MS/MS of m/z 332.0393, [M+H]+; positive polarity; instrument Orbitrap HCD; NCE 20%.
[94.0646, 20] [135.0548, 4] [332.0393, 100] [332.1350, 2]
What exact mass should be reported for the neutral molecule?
331.0320
Determine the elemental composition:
C15H14BrN3O
Fragmentation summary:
135.0548 C7H7N2O+, 94.0646 C6H8N+
Propose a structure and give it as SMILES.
CC(=NNC(=O)c1ccc(C)nc1)c1ccc(Br)cc1
